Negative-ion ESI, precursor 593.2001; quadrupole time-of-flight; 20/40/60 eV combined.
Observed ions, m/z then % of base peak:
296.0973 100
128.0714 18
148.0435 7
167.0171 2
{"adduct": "[2M-H]-", "formula": "C14H19NO4S", "smiles": "O=C(O)C1CCN(S(=O)(=O)CCc2ccccc2)CC1"}
